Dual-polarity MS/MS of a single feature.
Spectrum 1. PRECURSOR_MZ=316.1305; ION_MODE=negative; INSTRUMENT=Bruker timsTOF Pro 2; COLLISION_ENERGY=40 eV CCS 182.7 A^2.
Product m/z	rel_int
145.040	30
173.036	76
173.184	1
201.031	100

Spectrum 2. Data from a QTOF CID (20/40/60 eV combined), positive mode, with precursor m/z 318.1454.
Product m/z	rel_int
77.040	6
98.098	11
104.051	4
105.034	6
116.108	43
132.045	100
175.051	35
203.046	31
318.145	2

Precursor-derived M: 317.1378 from 316.1305 as [M-H]-, 317.1381 from 318.1454 as [M+H]+.
FORMULA	C16H19N3O4
FRAGMENTS	from the [M-H]- precursor, 201.031 C10H5N2O3-, 173.036 C9H5N2O2-, 145.040 C8H5N2O-
SMILES	CC1CN(C(=O)Cn2c(=O)[nH]c(=O)c3ccccc32)CCC1O
